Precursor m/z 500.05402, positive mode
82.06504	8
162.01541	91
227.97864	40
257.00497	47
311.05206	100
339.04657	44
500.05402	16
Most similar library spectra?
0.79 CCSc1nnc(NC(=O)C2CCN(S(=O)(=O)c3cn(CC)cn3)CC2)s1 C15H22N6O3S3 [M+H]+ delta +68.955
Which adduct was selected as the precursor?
[M+H]+
Calc. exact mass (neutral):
499.0476
State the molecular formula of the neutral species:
C18H21N5O4S4
Precursor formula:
C18H22N5O4S4+
Write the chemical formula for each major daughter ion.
339.04657 C14H15N2O4S2+; 311.05206 C13H15N2O3S2+; 257.00497 C9H9N2O3S2+; 227.97864 C8H6NO3S2+; 162.01541 C4H8N3S2+; 82.06504 C5H8N+
Determine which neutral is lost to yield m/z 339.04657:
C4H7N3S2
Structure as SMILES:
CCSc1nnc(NC(=O)C2CCN(S(=O)(=O)c3ccc4c(c3)sc(=O)n4C)CC2)s1
Instrument:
Orbitrap ID-X
CE:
NCE 30%
